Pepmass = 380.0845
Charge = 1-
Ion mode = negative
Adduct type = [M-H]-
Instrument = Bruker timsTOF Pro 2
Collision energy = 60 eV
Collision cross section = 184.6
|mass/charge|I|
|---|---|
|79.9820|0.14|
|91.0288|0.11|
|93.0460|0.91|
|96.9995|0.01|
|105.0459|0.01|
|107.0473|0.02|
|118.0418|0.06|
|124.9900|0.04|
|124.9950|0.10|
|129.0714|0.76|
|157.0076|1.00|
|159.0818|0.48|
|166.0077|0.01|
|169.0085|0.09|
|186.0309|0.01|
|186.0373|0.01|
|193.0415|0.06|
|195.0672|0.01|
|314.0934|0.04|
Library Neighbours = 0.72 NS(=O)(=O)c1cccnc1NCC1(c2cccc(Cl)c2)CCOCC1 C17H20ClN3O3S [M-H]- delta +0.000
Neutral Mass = 381.0914
Candidate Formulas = C17H20ClN3O3S (+1.0 ppm), C15H16FN5O4S (+2.8 ppm), C12H22F3NO5S2 (+6.9 ppm), C10H20ClF3N5O3P (-7.0 ppm); 153 CHNOPSFCl formulas within 10 ppm
Formula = C17H20ClN3O3S
Fragments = 169.0085 C6H5N2O2S-; 159.0818 C11H11O-; 157.0076 C5H5N2O2S-; 129.0714 C10H9-; 93.0460 C5H5N2-; 91.0288 C5H3N2-; 79.9820 H2NO2S-
Smiles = NS(=O)(=O)c1cccnc1NCC1(c2ccc(Cl)cc2)CCOCC1
Name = 2-({[4-(4-chlorophenyl)oxan-4-yl]methyl}amino)pyridine-3-sulfonamide
